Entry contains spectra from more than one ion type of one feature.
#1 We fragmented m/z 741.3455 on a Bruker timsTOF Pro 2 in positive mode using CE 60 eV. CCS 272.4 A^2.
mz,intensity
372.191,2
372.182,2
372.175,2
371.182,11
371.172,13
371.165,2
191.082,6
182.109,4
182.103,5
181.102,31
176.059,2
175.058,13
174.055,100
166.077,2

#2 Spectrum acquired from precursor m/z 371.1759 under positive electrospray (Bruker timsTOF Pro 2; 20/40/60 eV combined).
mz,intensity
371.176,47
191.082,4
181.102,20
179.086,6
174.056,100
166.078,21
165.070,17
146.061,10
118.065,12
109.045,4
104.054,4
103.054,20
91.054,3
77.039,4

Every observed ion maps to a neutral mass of 370.1691 from 741.3455 as [2M+H]+, 370.1686 from 371.1759 as [M+H]+.
Formula: C24H22N2O2
Fragments: from the [M+H]+ precursor, 181.102 C14H13+, 174.056 C10H8NO2+, 166.078 C13H10+, 165.070 C13H9+, 103.054 C8H7+
Smiles: O=C1CCc2cc(C(=O)NCC(c3ccccc3)c3ccccc3)ccc2N1
